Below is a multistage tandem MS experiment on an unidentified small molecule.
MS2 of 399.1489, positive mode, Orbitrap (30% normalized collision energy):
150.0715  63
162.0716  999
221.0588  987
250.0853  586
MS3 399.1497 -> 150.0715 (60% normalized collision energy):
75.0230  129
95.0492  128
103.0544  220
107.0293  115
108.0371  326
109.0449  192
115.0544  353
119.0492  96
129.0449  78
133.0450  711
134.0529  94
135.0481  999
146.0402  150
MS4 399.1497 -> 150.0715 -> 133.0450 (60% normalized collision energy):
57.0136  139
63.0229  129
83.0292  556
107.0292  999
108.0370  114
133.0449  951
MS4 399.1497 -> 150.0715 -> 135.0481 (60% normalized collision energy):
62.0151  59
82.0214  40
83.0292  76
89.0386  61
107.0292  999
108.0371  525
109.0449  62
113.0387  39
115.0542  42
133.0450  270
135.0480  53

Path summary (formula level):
C20H20F5N2O+ -(C11H11F4NO)-> C9H9FN+ -(H3N)-> C9H6F+
C20H20F5N2O+ -(C11H11F4NO)-> C9H9FN+ -(CH3)-> C8H6FN+
- State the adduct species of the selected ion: [M+H]+
- Best-fit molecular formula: C20H19F5N2O
- Output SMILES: Fc1ccc2c(CCNCc3cccc(OCC(F)(F)C(F)F)c3)c[nH]c2c1
- Identified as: Idalopirdine
